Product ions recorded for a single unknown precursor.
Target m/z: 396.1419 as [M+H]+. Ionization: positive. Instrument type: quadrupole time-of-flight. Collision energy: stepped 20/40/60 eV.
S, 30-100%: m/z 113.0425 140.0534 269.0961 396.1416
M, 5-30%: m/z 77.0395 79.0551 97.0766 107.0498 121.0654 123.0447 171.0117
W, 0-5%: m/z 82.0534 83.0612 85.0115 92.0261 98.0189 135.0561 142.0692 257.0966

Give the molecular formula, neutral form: C18H25N3O3S2. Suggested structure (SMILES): COc1ccc(S(=O)(=O)N2CCN(Cc3ncc(C(C)C)s3)CC2)cc1.
